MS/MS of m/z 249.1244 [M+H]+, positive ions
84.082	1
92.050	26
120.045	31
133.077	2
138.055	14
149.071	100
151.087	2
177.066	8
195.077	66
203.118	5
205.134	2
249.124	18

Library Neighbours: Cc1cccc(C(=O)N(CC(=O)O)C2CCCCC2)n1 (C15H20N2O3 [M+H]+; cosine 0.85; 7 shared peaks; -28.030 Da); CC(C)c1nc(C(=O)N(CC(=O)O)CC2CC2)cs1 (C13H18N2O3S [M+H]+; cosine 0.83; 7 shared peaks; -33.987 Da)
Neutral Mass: 248.1161
Formula: C13H16N2O3
Precursor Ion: C13H17N2O3+
Smiles: N(CC(=O)O)(CC1CC1)C(=O)c1cccc(C)n1
Name: 2-[N-(cyclopropylmethyl)-1-(6-methylpyridin-2-yl)formamido]acetic acid
Instrument: Bruker timsTOF Pro 2
Collision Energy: 20 eV
